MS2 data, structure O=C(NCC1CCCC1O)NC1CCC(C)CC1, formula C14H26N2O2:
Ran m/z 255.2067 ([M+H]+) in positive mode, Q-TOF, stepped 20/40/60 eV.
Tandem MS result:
77.040 = 3 <C6H5+> / 79.055 = 14 <C6H7+> / 81.071 = 43 <C6H9+> / 97.102 = 3 <C7H13+> / 98.097 = 64 <C6H12N+> / 116.108 = 100 <C6H14NO+> / 237.197 = 18 <C14H25N2O+> / 255.207 = 14 <C14H27N2O2+>
CCS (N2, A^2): 166.5
